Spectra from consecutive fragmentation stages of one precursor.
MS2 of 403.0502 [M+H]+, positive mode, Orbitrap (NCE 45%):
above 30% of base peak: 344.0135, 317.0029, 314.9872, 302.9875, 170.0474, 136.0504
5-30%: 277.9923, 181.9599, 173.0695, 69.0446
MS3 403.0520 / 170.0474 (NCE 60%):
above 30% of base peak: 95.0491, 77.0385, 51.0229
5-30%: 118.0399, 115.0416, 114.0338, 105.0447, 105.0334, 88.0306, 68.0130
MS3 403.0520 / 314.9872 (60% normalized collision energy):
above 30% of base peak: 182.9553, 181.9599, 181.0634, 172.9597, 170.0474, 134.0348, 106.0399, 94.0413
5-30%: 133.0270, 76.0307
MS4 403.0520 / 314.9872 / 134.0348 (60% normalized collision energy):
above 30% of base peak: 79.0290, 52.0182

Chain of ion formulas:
C16H16BrN6O2+, minus C6H10BrN4O gives C10H6N2O+
C16H16BrN6O2+, minus C3H8N2O gives C13H8BrN4O+, minus C7H4BrN gives C6H4N3O+
formula: C16H15BrN6O2
smiles: CNC(=O)Cn1cc(Nc2cc(Oc3ccccc3Br)ncn2)cn1
name: 2-(4-{[6-(2-bromophenoxy)pyrimidin-4-yl]amino}-1H-pyrazol-1-yl)-N-methylacetamide
